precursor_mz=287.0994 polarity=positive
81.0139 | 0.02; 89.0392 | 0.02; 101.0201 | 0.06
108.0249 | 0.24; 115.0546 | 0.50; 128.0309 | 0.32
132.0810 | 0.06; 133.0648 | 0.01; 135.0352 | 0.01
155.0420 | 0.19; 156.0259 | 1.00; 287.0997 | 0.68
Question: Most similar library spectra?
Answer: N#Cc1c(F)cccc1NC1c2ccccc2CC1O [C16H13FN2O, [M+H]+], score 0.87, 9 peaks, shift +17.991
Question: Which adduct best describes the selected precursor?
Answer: [M+H]+
Question: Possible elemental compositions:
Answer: C16H12F2N2O (+1.2 ppm), C10H14N4O6 (+2.8 ppm), C8H16F2N4O3S (+3.5 ppm); 40 CHNOPSFCl formulas within 10 ppm
Question: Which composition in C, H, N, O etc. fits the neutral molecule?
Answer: C16H12F2N2O
Question: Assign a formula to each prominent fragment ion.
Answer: 155.0420 C7H5F2N2+, 132.0810 C9H10N+, 128.0309 C6H4F2N+, 115.0546 C9H7+, 108.0249 C6H3FN+
Question: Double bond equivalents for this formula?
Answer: 11
Question: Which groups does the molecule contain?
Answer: alcohol, aniline nitrogen, nitrile, benzene ring, aryl fluoride
Question: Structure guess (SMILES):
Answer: C1c2ccccc2C(Nc2c(F)cc(C#N)cc2F)C1O
Question: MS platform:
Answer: Bruker timsTOF Pro 2
Question: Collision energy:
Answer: 20/40/60 eV combined
Question: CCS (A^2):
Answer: 163.4
